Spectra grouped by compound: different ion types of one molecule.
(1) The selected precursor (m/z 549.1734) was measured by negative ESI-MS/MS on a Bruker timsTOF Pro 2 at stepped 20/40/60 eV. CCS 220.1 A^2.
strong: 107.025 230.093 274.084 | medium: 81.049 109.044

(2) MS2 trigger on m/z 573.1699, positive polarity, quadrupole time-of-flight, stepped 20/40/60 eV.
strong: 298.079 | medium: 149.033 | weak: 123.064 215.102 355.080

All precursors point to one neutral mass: 275.0903 from 549.1734 as [2M-H]-, 275.0903 from 573.1699 as [2M+Na]+.
Question: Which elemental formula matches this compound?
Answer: C13H13N3O4
Question: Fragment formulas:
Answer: from the [2M+Na]+ precursor, 298.079 C13H13N3NaO4+
Question: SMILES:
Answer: O=C(O)C1c2ccoc2CCN1C(=O)Cc1ccn[nH]1
Question: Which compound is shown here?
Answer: 5-[2-(1H-pyrazol-5-yl)acetyl]-4H,5H,6H,7H-furo[3,2-c]pyridine-4-carboxylic acid
